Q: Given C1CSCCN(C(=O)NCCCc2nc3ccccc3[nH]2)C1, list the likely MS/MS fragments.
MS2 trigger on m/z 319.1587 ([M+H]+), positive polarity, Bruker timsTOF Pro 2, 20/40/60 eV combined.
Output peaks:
319.160 7
202.098 100
159.092 38
145.077 2
132.068 4
131.061 7
118.069 4
92.050 3
